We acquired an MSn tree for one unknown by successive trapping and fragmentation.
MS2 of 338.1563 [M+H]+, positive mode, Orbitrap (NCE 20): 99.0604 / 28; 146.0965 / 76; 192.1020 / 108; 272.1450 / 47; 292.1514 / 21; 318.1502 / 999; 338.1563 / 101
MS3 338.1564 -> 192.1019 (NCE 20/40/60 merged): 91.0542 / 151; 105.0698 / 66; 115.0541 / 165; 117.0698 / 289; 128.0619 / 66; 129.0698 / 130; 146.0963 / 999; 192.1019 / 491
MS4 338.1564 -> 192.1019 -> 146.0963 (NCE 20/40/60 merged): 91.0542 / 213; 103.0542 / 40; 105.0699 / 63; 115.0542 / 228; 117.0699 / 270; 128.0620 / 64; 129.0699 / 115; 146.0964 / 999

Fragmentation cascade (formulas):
C18H22F2NO3+ -(C7H8F2O)-> C11H14NO2+ -(CH2O2)-> C10H12N+
FORMULA: C18H21F2NO3
SMILES: O=C(C1CCC(F)(F)CC1)N1CCC(C(=O)O)(c2ccccc2)C1
